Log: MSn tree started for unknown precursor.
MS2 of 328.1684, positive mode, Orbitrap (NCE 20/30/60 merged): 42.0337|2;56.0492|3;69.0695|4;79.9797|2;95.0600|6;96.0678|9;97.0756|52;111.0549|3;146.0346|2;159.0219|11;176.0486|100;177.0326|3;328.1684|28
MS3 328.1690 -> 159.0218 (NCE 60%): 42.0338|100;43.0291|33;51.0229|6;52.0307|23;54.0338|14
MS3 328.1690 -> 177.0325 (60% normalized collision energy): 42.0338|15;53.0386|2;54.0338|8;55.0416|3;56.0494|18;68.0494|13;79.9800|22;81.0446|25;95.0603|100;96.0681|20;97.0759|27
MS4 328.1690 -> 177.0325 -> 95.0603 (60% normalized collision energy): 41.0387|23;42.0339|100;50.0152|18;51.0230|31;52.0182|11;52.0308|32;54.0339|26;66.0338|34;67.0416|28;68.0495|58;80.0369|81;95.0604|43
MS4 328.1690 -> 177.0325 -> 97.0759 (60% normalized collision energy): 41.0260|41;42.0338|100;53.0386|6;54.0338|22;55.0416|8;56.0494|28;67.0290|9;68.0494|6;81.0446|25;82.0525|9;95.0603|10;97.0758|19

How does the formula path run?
C15H26N3O3S+ -(C10H19NO)-> C5H7N2O2S+
1. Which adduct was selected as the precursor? [M+H]+
2. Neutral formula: C15H25N3O3S
3. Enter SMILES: Cc1nn(C)cc1S(=O)(=O)NC(=O)CC1CCC(C)(C)CC1
